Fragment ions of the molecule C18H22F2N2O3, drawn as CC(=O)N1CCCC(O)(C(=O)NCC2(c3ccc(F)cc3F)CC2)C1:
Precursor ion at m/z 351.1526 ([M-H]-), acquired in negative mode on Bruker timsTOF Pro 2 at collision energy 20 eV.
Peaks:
140.072 23 C7H10NO2-
162.073 51 C10H9FN-
309.143 74 C16H19F2N2O2-
351.153 100 C18H21F2N2O3-
CCS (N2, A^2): 183.0
